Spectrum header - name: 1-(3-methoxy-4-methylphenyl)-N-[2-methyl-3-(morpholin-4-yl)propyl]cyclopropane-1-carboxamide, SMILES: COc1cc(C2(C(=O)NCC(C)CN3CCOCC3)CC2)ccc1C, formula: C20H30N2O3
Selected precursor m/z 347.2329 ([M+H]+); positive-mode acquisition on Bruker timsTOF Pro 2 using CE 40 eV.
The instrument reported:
strong (>30%): 260.165 161.097
medium (5-30%): 189.092 146.073 105.070
weak (<5%): 190.123 188.107 131.086
CCS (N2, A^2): 188.1
